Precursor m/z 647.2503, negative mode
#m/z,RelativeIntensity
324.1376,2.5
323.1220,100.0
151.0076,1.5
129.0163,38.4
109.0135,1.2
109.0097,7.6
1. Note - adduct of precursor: [2M-H]-
2. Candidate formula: C16H18F2N2O3
3. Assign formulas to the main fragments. 109.0097 C6H2FO-
4. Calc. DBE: 8
5. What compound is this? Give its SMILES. O=C(NC1CCN(C(=O)C2CC2)CC1)c1c(F)ccc(O)c1F
6. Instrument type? Bruker timsTOF Pro 2
7. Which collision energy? 60 eV
8. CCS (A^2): 246.9
